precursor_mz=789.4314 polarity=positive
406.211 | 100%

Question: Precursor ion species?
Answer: [2M+Na]+
Question: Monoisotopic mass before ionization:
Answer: 383.2209
Question: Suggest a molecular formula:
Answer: C22H29N3O3
Question: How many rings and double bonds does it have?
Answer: 10
Question: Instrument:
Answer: Bruker timsTOF Pro 2
Question: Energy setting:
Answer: 60 eV
Question: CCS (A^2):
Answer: 276.4
